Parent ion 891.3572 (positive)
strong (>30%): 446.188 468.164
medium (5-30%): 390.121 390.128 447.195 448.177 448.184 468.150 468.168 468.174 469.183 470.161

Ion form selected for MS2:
[2M+H]+
Which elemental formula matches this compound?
C23H28ClN3O4
Top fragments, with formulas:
390.121 C19H21ClN3O4+
Top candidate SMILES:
CC(C)(C)OC(=O)NC1CCCC2CN(C(=O)c3ncoc3-c3ccccc3Cl)CC21
Chemical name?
tert-butyl N-{2-[5-(2-chlorophenyl)-1,3-oxazole-4-carbonyl]-octahydro-1H-isoindol-4-yl}carbamate
Instrument:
Bruker timsTOF Pro 2
Collision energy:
20 eV
Collision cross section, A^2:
287.7
